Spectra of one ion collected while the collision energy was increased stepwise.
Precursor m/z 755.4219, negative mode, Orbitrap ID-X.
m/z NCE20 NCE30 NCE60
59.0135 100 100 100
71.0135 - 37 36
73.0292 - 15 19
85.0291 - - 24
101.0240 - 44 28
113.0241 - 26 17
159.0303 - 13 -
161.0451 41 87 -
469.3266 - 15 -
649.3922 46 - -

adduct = [M+HCOO]-
fragments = 161.0451 C6H9O5-, 113.0241 C5H5O3-, 101.0240 C4H5O3-, 85.0291 C4H5O2-, 73.0292 C3H5O2-, 71.0135 C3H3O2-, 59.0135 C2H3O2-
formula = C38H62O12
class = Lipids and lipid-like molecules > Steroids and steroid derivatives > Steroidal glycosides
smiles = O(C(C)=O)C1CC2(C)C3CC=C4C(CC(OC5OC(CO)C(O)C(O)C5O)C(O)C4(C)C)C3(C)CCC2(C)C1C(C)(O)C(=O)CCC(C)(C)O
